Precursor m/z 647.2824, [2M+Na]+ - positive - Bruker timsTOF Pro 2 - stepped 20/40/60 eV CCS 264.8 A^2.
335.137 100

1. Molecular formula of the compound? C18H20N2O3
2. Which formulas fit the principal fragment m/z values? 335.137 C18H20N2NaO3+
